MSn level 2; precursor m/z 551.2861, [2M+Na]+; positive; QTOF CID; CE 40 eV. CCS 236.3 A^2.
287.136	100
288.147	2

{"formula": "C14H20N2O3"}
